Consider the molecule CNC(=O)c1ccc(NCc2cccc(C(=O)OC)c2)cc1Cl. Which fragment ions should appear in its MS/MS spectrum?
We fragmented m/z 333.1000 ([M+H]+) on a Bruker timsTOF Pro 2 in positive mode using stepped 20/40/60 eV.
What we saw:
- intense (> 30 %): 91.0544 [C7H7+] / 119.0496 [C8H7O+] / 148.0764 [C9H10NO+] / 149.0605 [C9H9O2+] / 301.0747 [C16H14ClN2O2+] / 302.0621 / 333.1008 [C17H18ClN2O3+]
- moderate (5–30 %): 140.0269 [C7H7ClN+] / 197.0484 [C9H10ClN2O+]
- faint (≤ 5 %): 77.0386 [C6H5+] / 90.0467 [C7H6+] / 120.0809 [C8H10N+] / 276.0780 [C15H15ClNO2+]
